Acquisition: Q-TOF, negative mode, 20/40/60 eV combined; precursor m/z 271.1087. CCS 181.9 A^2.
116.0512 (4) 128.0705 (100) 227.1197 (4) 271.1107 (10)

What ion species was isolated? [M-H]-
Exact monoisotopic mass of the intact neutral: 272.1161
Candidate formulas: C15H16N2O3 (-0.4 ppm), C9H17N6O2P (+3.4 ppm), C15H19ClF2 (+6.0 ppm), C9H21ClN2O5 (+7.6 ppm); 27 CHNOPSFCl formulas within 10 ppm
Chemical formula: C15H16N2O3
Formula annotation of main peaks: 227.1197 C14H15N2O-; 128.0705 C6H10NO2-; 116.0512 C8H6N-
Q: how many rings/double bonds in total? 9
Which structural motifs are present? carboxylic acid, amide, benzene ring, indole, piperidine
2D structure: O=C(O)C1CCCN(C(=O)c2c[nH]c3ccccc23)C1
